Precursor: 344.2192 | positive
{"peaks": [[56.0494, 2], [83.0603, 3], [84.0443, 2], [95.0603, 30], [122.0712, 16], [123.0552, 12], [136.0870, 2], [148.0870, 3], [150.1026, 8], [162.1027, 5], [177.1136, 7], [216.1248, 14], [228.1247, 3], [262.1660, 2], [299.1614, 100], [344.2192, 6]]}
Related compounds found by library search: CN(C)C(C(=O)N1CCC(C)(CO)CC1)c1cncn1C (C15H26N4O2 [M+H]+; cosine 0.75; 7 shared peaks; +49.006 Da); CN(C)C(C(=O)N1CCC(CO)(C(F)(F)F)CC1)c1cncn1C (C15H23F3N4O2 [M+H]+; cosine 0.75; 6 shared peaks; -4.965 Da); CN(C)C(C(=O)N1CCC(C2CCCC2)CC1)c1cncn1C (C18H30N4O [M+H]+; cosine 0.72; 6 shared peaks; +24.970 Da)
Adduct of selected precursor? [M+H]+
What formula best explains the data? C17H25N7O
Label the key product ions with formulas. 299.1614 C15H19N6O+, 216.1248 C11H14N5+, 123.0552 C6H7N2O+, 122.0712 C6H8N3+, 95.0603 C5H7N2+
Which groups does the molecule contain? amide, tertiary amine, piperidine, imidazole, pyrimidine
Q: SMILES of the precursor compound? CN(C)C(C(=O)N1CCCC(c2ccnc(N)n2)C1)c1cncn1C
Instrument: Orbitrap ID-X
Collision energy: merged NCE 15/20/60
